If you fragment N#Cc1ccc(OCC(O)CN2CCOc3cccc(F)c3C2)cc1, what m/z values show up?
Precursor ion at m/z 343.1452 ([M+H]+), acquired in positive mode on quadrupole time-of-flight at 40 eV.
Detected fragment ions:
medium (5-30%): m/z 82.0659 [C5H8N+],98.0610 [C5H8NO+],99.0683 [C5H9NO+],100.0764 [C5H10NO+],102.0345,104.0503,123.0613 [C8H8F+],130.0660,151.0559 [C9H8FO+],153.0715 [C9H10FO+],156.0452,158.0608,180.0830 [C10H11FNO+],206.0984 [C12H13FNO+]
large (30-100%): m/z 132.0453,219.1137
